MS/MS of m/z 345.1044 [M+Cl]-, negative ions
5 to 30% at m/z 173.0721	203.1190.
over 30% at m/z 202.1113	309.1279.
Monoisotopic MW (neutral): 310.1351
Determine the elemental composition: C15H22N2O3S
Annotated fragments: 309.1279 C15H21N2O3S-, 203.1190 C12H15N2O-, 202.1113 C12H14N2O-, 173.0721 C10H9N2O-
Annotation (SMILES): CCC(=O)N1CCCc2cc(NS(=O)(=O)C(C)C)ccc21
Which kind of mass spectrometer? Orbitrap ID-X
Which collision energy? stepped or merged NCE 20/30/60
